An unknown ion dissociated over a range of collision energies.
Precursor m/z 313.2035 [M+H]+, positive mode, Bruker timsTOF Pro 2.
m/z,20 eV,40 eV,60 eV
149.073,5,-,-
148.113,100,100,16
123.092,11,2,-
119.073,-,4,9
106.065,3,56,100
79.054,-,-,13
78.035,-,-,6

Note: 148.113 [C10H14N+] is the top peak at low CE, replaced by 106.065 [C7H8N+] once the energy is high.
FRAGMENTS: 148.113 C10H14N+; 123.092 C7H11N2+; 106.065 C7H8N+; 79.054 C6H7+
FORMULA: C18H24N4O
SMILES: CCCNc1ccc(CNC(=O)NC(C)c2ccccn2)cc1
